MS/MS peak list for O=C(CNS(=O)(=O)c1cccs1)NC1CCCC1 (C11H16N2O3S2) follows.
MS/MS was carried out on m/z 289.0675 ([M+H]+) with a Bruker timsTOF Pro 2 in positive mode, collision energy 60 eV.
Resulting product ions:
Large (>30%): 82.9954 98.9906 146.9573 | Medium (5-30%): 69.0701 70.9953 109.0071 130.9627 | Small (<5%): 79.9806 90.9676 148.9518
CCS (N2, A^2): 165.4
